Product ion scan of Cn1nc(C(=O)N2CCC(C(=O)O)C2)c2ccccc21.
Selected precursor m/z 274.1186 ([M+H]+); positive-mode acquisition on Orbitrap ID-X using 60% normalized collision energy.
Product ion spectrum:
95.0492:9
104.0495:25
131.0604:5
159.0553:100
177.0660:30
